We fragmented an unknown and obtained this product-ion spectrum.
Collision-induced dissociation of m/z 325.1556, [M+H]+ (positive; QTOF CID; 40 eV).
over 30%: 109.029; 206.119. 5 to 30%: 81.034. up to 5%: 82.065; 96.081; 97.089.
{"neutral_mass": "324.1474", "precursor_ion": "C19H21N2O3+", "fragments": "206.119 C12H16NO2+, 109.029 C6H5O2+, 97.089 C6H11N+, 81.034 C5H5O+", "formula": "C19H20N2O3", "rdbe": "11", "groups": "amide, nitrile, benzene ring, furan", "name": "3-{[2-(azepane-1-carbonyl)furan-3-yl]methoxy}benzonitrile", "smiles": "N#Cc1cccc(OCc2ccoc2C(=O)N2CCCCCC2)c1"}
